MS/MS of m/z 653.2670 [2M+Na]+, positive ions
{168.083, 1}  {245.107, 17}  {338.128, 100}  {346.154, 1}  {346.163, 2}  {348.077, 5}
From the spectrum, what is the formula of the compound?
C17H18FN3O2
Fragmentation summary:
338.128 C17H18FN3NaO2+
MS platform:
Bruker timsTOF Pro 2
Which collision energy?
20/40/60 eV combined
CCS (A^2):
246.3
